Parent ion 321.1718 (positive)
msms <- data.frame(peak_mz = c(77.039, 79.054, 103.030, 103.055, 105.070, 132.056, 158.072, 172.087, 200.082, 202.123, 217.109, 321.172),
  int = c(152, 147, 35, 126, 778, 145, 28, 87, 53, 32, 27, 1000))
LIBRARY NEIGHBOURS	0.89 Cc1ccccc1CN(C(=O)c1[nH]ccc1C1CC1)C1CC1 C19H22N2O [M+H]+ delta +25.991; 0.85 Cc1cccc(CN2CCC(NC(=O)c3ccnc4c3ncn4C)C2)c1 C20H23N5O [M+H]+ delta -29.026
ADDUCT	[M+H]+
FORMULA	C19H20N4O
SMILES	N#Cc1cccnc1NCC1CC(=O)N(CCc2ccccc2)C1
INSTRUMENT	Bruker timsTOF Pro 2
COLLISION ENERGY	stepped 20/40/60 eV
CCS	171.3
